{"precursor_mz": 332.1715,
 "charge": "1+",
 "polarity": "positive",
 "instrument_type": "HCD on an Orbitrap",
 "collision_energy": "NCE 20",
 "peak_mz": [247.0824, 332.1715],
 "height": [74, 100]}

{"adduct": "[M+H]+", "candidate_formulas": "C16H21N5O3 (-0.7 ppm), C16H29NO2S2 (+0.8 ppm), C11H22ClN9O (+1.9 ppm), C13H22FN5O4 (-4.1 ppm); 18 CHNOPSFCl formulas within 5 ppm", "formula": "C16H21N5O3", "precursor_ion": "C16H22N5O3+", "smiles": "Cc1cn2c(nc3c2c(=O)n(CCN2CCCCC2)c(=O)n3C)o1"}
